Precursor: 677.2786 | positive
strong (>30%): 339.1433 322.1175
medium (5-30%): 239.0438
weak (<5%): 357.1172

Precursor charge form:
[2M+H]+
From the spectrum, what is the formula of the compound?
C16H17F3N4O
What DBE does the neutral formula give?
9
Which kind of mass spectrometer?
Bruker timsTOF Pro 2
CE:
40 eV
CCS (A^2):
246.8
